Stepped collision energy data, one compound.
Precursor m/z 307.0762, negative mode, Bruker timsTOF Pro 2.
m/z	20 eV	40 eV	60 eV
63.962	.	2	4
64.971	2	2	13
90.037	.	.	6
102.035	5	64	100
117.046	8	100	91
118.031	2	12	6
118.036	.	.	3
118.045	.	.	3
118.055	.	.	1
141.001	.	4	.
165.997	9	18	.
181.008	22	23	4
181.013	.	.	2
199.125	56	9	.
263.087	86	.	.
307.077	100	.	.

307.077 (C14H15N2O4S-) rules the low-energy spectrum, and 102.035 (C7H4N-) rules the high-energy one.
{"adduct": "[M-H]-", "formula": "C14H16N2O4S", "smiles": "N#Cc1ccccc1S(=O)(=O)N1CCCC1CCC(=O)O"}
